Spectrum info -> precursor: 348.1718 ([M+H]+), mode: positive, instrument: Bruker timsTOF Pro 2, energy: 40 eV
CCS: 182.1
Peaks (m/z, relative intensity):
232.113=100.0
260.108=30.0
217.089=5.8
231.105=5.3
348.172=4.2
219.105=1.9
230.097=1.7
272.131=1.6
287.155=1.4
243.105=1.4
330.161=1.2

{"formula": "C21H21N3O2", "smiles": "Cc1c(CC(=O)N(C)CC(N)=O)c(-c2ccccc2)nc2ccccc12", "name": "2-[N-methyl-2-(4-methyl-2-phenylquinolin-3-yl)acetamido]acetamide"}
